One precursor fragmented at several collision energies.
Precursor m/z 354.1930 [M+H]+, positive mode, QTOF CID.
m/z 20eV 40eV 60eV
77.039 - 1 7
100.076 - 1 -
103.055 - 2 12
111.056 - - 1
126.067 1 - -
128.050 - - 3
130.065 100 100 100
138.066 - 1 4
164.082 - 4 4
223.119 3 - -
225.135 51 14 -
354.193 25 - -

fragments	225.135 C10H17N4O2+; 130.065 C9H8N+
formula	C19H23N5O2
smiles	Cn1ccnc(NCC2CN(Cc3cccc4cc[nH]c34)CCO2)c1=O
